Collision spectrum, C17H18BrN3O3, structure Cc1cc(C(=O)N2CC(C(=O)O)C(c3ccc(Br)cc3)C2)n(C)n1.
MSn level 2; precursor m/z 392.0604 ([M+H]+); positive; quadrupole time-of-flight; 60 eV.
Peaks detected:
115.0544; 89 <C9H7+> / 116.0622; 117 <C9H8+> / 123.0558; 999 <C6H7N2O+> / 128.0623; 887 <C10H8+> / 130.0771; 114 <C10H10+> / 144.0573; 132 <C8H6N3+> / 168.9654; 96 <C7H6Br+>
